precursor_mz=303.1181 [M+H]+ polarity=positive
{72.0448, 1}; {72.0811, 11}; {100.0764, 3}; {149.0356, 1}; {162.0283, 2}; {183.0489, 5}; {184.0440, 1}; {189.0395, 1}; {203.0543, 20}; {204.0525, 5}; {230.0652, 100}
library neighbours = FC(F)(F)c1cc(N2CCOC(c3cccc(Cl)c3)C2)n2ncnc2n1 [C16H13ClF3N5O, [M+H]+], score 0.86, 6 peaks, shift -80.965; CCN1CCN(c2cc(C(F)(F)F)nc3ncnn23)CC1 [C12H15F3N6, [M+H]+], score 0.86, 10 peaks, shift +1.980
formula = C11H13F3N6O
fragments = 230.0652 C8H7F3N5+, 72.0811 C4H10N+
smiles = CC(Nc1cc(C(F)(F)F)nc2ncnn12)C(=O)N(C)C
instrument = Bruker timsTOF Pro 2
collision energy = 40 eV
ccs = 167.2
